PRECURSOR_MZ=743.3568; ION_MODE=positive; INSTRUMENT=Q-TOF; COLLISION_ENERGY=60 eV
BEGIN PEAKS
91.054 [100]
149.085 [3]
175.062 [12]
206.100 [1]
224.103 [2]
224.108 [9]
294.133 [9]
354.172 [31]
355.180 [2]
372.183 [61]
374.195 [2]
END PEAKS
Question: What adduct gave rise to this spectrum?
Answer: [2M+H]+
Question: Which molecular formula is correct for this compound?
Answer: C22H21N5O
Question: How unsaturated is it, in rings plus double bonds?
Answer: 15
Question: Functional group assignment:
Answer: amide; benzene ring; pyrimidine
Question: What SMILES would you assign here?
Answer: Cc1cccc(N(Cc2ccccc2)C(=O)c2nc3nc(C)cc(C)n3n2)c1
